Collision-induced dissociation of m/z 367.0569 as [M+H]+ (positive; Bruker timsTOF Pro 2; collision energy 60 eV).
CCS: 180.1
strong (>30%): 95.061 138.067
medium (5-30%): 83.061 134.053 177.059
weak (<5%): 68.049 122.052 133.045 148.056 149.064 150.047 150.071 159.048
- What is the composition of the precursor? C15H17BrFN4O+
- What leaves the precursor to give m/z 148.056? C6H10BrN3O
- Anyone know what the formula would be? C15H16BrFN4O
- Structure, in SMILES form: Cn1nccc1CNC(=O)N1CCc2c(Br)ccc(F)c2C1
- What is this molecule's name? 5-bromo-8-fluoro-N-[(1-methyl-1H-pyrazol-5-yl)methyl]-1,2,3,4-tetrahydroisoquinoline-2-carboxamide
